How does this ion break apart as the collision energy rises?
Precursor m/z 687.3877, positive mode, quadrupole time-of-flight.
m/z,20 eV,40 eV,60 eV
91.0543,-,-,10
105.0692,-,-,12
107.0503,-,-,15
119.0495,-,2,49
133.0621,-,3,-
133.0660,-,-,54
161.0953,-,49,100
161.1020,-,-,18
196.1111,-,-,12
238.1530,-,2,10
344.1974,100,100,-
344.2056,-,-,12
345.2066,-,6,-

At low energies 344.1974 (C19H26N3O3+) dominates the spectrum; 161.0953 (C11H13O+) does so at high energies.
1. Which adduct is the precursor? [2M+H]+
2. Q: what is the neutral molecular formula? C19H25N3O3
3. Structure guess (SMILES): n1oc(C2CCC(CNCc3ccccc3OCC3CC3)O2)nc1C
4. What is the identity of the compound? {[2-(cyclopropylmethoxy)phenyl]methyl}({[(2R,5S)-5-(3-methyl-1,2,4-oxadiazol-5-yl)oxolan-2-yl]methyl})amine
